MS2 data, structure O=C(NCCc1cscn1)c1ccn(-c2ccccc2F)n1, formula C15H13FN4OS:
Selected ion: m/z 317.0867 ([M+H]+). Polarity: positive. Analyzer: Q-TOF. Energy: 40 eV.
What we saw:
mz 85.011 intens 4 / mz 112.022 intens 28 / mz 134.040 intens 8 / mz 141.045 intens 3 / mz 160.043 intens 3 / mz 161.051 intens 2 / mz 189.046 intens 100
CCS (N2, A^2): 174.6
